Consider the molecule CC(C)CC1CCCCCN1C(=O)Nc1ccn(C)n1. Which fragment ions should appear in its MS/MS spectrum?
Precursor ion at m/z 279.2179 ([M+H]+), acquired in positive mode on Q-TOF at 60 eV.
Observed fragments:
69.008 = 6 (C2HN2O+)
69.045 = 5 (C3H5N2+)
69.070 = 6 (C5H9+)
81.045 = 18 (C4H5N2+)
81.070 = 5 (C6H9+)
83.023 = 4 (C3H3N2O+)
83.048 = 10 (C5H7O+)
83.085 = 8 (C6H11+)
84.081 = 6 (C5H10N+)
96.056 = 57 (C4H6N3+)
98.060 = 7 (C5H8NO+)
98.071 = 26 (C4H8N3+)
98.096 = 5 (C6H12N+)
112.112 = 4 (C7H14N+)
124.051 = 100 (C5H6N3O+)
126.092 = 4 (C7H12NO+)
CCS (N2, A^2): 169.0
